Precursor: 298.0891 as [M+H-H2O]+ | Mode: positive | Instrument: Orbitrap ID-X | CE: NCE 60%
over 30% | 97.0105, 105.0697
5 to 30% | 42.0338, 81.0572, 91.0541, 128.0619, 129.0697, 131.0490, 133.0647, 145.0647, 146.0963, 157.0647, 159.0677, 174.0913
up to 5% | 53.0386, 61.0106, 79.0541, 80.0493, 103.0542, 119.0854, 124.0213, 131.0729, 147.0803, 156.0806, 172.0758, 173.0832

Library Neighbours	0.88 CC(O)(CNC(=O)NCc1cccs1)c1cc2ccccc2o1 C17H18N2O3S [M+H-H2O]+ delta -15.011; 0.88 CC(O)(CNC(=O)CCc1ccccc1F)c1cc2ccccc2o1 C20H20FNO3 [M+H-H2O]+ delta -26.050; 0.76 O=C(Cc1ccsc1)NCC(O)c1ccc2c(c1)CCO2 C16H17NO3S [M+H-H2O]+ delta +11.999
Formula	C17H17NO3S
Smiles	c1(CC(=O)NCC(C)(O)c2cc3ccccc3o2)ccsc1
